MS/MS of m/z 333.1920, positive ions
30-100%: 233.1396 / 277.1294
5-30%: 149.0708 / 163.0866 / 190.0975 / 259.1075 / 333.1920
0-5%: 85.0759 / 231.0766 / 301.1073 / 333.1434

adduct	[M+H]+
candidate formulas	C17H24N4O3 (-0.4 ppm), C9H26ClFN8O2 (-1.2 ppm), C12H24F4N4O2 (+3.6 ppm), C16H28O7 (+3.7 ppm); 15 CHNOPSFCl formulas within 5 ppm
formula	C17H24N4O3
fragments	277.1294 C13H17N4O3+; 233.1396 C12H17N4O+; 190.0975 C10H12N3O+; 149.0708 C8H9N2O+; 85.0759 C4H9N2+
smiles	N1(C(=O)OC(C)(C)C)CCN(c2ncnc3c2C(C)CC3=O)CC1
instrument	Orbitrap ID-X
collision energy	NCE 20/30/60 merged
